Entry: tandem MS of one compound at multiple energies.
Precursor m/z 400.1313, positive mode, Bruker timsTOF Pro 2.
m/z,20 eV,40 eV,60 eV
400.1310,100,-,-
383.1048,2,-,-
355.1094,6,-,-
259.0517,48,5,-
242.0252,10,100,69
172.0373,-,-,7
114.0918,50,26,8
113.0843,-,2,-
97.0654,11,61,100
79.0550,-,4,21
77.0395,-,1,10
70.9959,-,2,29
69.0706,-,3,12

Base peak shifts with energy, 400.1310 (C18H21F3N3O2S+) first, then 97.0654 (C6H9O+) at the top of the ramp.
Adduct: [M+H]+
Fragments: 259.0517 C11H10F3N2S+; 242.0252 C11H7F3NS+; 114.0918 C6H12NO+; 97.0654 C6H9O+; 69.0706 C5H9+
Formula: C18H20F3N3O2S
Smiles: c1(C(F)(F)F)ccc(-c2nc(CNC(=O)C(N)C3CCCCO3)cs2)cc1
